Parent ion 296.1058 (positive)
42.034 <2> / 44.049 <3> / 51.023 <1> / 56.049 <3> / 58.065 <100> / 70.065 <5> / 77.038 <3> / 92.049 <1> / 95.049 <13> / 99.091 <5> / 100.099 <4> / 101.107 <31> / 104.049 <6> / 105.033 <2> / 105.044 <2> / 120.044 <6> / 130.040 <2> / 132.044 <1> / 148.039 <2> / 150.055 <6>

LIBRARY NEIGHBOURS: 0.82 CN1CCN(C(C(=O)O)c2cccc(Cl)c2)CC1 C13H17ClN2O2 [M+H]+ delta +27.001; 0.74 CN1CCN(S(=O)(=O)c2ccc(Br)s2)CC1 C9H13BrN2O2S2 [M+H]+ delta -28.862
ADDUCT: [M+H]+
FORMULA: C13H17N3O3S
FRAGMENTS: 120.044 C7H6NO+; 104.049 C7H6N+; 101.107 C5H13N2+; 100.099 C5H12N2+; 99.091 C5H11N2+; 77.038 C6H5+; 70.065 C4H8N+; 58.065 C3H8N+
DIAGNOSTIC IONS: 77.038 = phenyl
GROUPS: tertiary amine, sulfonamide, benzene ring, piperazine
SMILES: CN1CCN(S(=O)(=O)Cc2noc3ccccc23)CC1
INSTRUMENT: Orbitrap ID-X
COLLISION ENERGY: 60% (normalized)
